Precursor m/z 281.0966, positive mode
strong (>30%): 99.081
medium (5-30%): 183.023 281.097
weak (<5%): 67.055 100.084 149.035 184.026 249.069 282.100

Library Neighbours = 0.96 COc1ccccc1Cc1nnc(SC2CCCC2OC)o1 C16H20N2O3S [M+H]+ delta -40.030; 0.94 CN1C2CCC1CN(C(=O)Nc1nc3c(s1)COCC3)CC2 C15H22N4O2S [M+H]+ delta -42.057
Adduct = [M+H]+
Formula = C13H16N2O3S
Precursor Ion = C13H17N2O3S+
Fragments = 183.023 C7H7N2O2S+, 99.081 C6H11O+
Name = rac-2-{[(1R,2R)-2-methoxycyclopentyl]sulfanyl}-5-(2-methylfuran-3-yl)-1,3,4-oxadiazole
Smiles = COC1CCCC1Sc1nnc(-c2ccoc2C)o1
Instrument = Bruker timsTOF Pro 2
Collision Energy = 20 eV
